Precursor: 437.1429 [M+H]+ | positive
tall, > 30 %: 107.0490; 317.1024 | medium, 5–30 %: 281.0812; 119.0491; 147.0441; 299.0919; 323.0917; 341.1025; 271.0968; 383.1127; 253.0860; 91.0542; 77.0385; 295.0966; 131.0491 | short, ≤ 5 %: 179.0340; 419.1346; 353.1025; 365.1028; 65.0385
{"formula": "C21H24O10", "fragments": "317.1024 C17H17O6+, 281.0812 C17H13O4+, 107.0490 C7H7O+", "diagnostic_ions": "107.0490 = hydroxybenzyl, 91.0542 = benzyl/tropylium", "class": "Chalcones and dihydrochalcones", "np_class": "Shikimates and Phenylpropanoids / Flavonoids / Chalcones", "smiles": "Oc1ccc(C(=O)C(O)Cc2ccc(O)cc2)c(O)c1C1OC(CO)C(O)C(O)C1O", "name": "Coatlin A", "reported_from": "Pterocarpus marsupium, Crotalaria trichotoma", "instrument": "Orbitrap ID-X, MSn scans merged into one pseudo-MS2", "collision_energy": "merged NCE 15/20/40/60"}
